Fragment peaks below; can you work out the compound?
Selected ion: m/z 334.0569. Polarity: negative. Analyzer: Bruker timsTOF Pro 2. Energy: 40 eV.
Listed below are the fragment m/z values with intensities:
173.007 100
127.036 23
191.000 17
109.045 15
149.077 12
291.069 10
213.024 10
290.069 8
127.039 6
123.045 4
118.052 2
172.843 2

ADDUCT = [M-H]-
FORMULA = C13H15F2NO5S
NAME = 2-[4-(2,4-difluoro-5-methylbenzenesulfonyl)morpholin-3-yl]acetic acid
SMILES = Cc1cc(S(=O)(=O)N2CCOCC2CC(=O)O)c(F)cc1F
